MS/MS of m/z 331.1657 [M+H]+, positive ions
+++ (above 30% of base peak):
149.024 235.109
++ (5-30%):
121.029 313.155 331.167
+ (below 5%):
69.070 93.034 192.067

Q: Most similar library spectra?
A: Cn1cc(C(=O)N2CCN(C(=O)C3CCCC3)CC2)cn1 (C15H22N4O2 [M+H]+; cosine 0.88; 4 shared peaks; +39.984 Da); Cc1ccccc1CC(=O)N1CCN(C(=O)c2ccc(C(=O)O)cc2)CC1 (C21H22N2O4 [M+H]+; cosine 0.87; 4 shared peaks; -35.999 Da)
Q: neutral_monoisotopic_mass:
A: 330.1580
Q: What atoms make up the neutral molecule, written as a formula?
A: C18H22N2O4
Q: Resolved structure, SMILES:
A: OC(=O)c1cccc(C(=O)N2CCN(C(=O)C3CCCC3)CC2)c1
Q: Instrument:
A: Bruker timsTOF Pro 2
Q: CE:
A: stepped 20/40/60 eV
Q: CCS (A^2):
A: 179.3
